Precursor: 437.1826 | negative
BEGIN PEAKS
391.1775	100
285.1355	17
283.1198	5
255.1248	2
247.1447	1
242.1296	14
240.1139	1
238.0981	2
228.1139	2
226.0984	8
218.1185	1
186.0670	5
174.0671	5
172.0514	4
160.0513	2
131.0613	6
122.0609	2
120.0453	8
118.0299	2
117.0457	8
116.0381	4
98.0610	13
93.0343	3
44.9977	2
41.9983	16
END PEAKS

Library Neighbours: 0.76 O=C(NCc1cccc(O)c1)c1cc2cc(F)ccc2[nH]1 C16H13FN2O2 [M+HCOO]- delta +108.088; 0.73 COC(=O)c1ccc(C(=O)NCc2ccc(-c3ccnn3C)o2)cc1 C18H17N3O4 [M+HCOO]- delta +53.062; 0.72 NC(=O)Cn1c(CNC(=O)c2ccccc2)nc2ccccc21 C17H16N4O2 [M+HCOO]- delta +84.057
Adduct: [M+HCOO]-
Neutral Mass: 392.1848
Formula: C22H24N4O3
Precursor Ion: C23H25N4O5-
Fragments: 391.1775 C22H23N4O3-; 285.1355 C15H17N4O2-; 41.9983 CNO-
Smiles: COc1ccccc1CNC(=O)C1CCCN(C(=O)c2ccc3[nH]ncc3c2)C1
Instrument: Orbitrap ID-X, MSn scans merged into one pseudo-MS2
Collision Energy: NCE 15/20/40/60 merged
